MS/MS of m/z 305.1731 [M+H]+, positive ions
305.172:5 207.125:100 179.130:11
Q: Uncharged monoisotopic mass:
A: 304.1648
Q: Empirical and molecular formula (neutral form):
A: C14H20N6O2
Q: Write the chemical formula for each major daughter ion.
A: 207.125 C10H15N4O+; 179.130 C9H15N4+
Q: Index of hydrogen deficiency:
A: 8
Q: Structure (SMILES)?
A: n1(C)cc(N2CCN(C(C)c3nc(CC)no3)CC2=O)cn1
Q: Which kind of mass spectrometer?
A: Bruker timsTOF Pro 2
Q: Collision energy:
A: 20 eV
Q: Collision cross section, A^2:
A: 176.0
